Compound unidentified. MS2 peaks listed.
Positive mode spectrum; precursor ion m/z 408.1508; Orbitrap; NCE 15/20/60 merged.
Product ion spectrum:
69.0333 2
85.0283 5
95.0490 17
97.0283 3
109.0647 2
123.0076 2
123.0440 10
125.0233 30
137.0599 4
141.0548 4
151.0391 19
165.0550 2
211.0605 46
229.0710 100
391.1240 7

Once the [M+NH4]+ adduct is accounted for, M = 408.1508 - 18.0338 = 390.1170 Da.
How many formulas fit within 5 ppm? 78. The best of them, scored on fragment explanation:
C17H26O6S2 -0.3 ppm, 100%
C12H19ClN8O5 +0.7 ppm, 100%
C17H18N4O7 -1.5 ppm, 100%
C16H22O11 +2.0 ppm, 100%
Rather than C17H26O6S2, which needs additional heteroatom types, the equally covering C16H22O11 is selected (+2.0 ppm, RDBE 6).
The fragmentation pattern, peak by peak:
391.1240 C16H23O11+, loss of ammonia from the adduct (H3N)
229.0710 C10H13O6+, loss of C6H13NO5
211.0605 C10H11O5+, loss of C6H15NO6
151.0391 C8H7O3+, loss of C8H19NO8
125.0233 C6H5O3+, loss of C10H21NO8
123.0440 C7H7O2+, loss of C9H19NO9
95.0490 C6H7O+, loss of C10H19NO10
Usual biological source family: Oleaceae
Note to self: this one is CC1OC(=O)CC2C(C(=O)O)=COC(OC3OC(CO)C(O)C(O)C3O)C12, C16H22O11.
Be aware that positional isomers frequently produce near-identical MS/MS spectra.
